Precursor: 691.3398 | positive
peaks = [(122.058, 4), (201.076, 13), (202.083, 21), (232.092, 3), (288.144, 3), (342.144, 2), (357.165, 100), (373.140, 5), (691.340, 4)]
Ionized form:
[2M+Na]+
Formula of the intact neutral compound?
C15H22N6O3
Annotate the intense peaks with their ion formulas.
357.165 C15H22N6NaO3+; 122.058 C5H9NNaO+
rdbe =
8
Please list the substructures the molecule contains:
amide; methoxy; pyrrolidine; pyrazole
Structure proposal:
n1c(C)c(OCC(=O)N2CC(OC)CC2c2ncn[nH]2)c(C)n1C
Instrument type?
Bruker timsTOF Pro 2
Energy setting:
stepped 20/40/60 eV
Collision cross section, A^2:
250.8
